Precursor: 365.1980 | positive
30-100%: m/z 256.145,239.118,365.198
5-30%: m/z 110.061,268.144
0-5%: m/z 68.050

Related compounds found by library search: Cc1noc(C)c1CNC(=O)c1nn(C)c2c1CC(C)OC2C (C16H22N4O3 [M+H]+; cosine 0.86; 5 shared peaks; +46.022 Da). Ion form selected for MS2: [M+H]+. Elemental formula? C21H24N4O2. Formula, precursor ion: C21H25N4O2+. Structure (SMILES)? Cc1noc(C)c1CNC(=O)c1nc(-c2ccccc2)n2c1CCCCC2. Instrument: Bruker timsTOF Pro 2. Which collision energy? 20 eV. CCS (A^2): 196.3.
